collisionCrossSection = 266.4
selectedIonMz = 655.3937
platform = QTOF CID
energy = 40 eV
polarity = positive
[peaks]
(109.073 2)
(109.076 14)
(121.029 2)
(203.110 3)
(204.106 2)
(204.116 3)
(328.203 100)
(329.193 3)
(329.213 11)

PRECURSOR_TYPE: [2M+H]+
Best-fit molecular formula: C19H25N3O2
Present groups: amide, benzene ring, imidazole
Structural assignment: CC(NC(=O)c1ccc(OC2CCCCC2)cc1)c1nccn1C
